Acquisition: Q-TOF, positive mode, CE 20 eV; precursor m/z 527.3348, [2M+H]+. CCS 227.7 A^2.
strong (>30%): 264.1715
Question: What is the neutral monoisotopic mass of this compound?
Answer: 263.1634
Question: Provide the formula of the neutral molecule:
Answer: C14H21N3O2
